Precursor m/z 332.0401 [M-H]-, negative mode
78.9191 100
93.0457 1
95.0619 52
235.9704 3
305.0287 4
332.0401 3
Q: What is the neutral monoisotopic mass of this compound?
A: 333.0477
Q: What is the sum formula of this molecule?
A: C15H16BrN3O
Q: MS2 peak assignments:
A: 305.0287 C14H14BrN2O-, 95.0619 C5H7N2-, 78.9191 Br-
Q: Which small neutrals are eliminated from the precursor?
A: CHN (hydrogen cyanide) to 305.0287
Q: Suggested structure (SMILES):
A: CCc1cc(C(=O)NC2CC2c2cccc(Br)c2)[nH]n1
Q: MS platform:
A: Bruker timsTOF Pro 2
Q: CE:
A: 40 eV
Q: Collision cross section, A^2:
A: 178.8
